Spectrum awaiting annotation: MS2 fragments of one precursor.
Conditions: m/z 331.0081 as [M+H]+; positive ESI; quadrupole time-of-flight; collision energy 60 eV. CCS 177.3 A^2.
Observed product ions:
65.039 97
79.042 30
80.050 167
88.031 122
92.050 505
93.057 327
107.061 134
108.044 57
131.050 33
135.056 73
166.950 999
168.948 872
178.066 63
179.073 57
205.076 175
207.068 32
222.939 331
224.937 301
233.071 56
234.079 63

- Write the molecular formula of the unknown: C15H11BrN2O2
- Write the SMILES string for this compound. O=C(NCc1cccnc1)c1cc2cc(Br)ccc2o1
